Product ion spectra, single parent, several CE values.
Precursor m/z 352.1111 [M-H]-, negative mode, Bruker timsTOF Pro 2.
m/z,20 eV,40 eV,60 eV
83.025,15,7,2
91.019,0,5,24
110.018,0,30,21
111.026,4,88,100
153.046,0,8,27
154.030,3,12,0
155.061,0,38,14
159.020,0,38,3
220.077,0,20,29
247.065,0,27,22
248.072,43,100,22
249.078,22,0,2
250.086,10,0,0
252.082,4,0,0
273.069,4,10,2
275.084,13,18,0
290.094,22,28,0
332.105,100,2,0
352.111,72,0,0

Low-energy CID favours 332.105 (C19H14N3O3-), whereas high-energy CID favours 111.026 (C6H4FO-).
{"fragments": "332.105 C19H14N3O3-; 250.086 C16H12NO2-; 249.078 C16H11NO2-; 220.077 C15H10NO-; 154.030 C10H4NO-; 111.026 C6H4FO-; 91.019 C6H3O-; 83.025 C3H3N2O-", "formula": "C19H16FN3O3", "smiles": "c1(C)nnc(C2Cc3ccccc3CN2C(=O)c2c(O)cccc2F)o1", "name": "3-fluoro-2-[3-(5-methyl-1,3,4-oxadiazol-2-yl)-1,2,3,4-tetrahydroisoquinoline-2-carbonyl]phenol"}
